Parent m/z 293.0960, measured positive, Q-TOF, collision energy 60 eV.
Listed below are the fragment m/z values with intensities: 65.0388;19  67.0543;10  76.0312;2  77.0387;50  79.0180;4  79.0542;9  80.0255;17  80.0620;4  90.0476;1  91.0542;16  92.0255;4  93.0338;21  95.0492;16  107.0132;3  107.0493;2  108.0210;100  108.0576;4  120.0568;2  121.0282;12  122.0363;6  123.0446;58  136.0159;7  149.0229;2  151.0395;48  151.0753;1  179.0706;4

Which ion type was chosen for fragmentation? [M+H]+. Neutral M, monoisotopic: 292.0882. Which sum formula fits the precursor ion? C14H17N2O3S+. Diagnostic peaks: 77.0387 = phenyl. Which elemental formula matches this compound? C14H16N2O3S. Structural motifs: amide, methoxy, benzene ring, thiazole. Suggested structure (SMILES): CCOc1cc(C(=O)Nc2nc(C)cs2)ccc1OC.
